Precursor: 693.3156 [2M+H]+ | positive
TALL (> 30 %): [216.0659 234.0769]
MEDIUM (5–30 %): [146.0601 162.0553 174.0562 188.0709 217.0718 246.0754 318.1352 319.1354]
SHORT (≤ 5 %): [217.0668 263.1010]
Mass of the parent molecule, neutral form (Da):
346.1529
Formula:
C18H22N2O5
Peak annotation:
318.1352 C17H20NO5+; 246.0754 C13H12NO4+; 234.0769 C12H12NO4+; 216.0659 C12H10NO3+; 188.0709 C11H10NO2+; 174.0562 C10H8NO2+; 162.0553 C9H8NO2+; 146.0601 C9H8NO+
Structural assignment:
O=C(O)CCN(C(=O)C1CNC(=O)c2ccccc21)C1CCOCC1
Record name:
3-[N-(oxan-4-yl)-1-(1-oxo-1,2,3,4-tetrahydroisoquinolin-4-yl)formamido]propanoic acid
Which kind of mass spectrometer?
Bruker timsTOF Pro 2
Which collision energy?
60 eV
Collision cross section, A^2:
250.8
